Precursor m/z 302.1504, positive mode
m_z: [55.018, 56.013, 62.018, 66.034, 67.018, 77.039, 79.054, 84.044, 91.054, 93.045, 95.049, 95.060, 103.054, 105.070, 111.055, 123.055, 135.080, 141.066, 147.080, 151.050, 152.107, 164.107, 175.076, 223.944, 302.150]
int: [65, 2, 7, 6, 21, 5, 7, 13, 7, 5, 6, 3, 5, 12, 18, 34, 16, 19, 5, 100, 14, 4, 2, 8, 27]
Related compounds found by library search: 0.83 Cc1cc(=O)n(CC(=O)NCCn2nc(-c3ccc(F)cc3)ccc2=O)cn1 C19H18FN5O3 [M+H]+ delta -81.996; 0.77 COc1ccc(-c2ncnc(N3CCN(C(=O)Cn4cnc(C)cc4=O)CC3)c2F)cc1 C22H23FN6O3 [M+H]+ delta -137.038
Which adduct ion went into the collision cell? [M+H]+
Candidate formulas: C9H19N9OS (-0.7 ppm), C16H19N3O3 (+1.6 ppm), C13H23ClF3NO (+3.6 ppm), C12H23F3NO2P (+4.2 ppm); 15 CHNOPSFCl formulas within 5 ppm
Give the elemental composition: C16H19N3O3
What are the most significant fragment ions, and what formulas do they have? 151.050 C7H7N2O2+; 123.055 C6H7N2O+; 55.018 C3H3O+
Tentative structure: COc1ccccc1CCNC(=O)Cn1cnc(C)cc1=O
Which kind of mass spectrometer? Orbitrap ID-X, MSn scans merged into one pseudo-MS2
CE: stepped or merged NCE 20/30/40/60
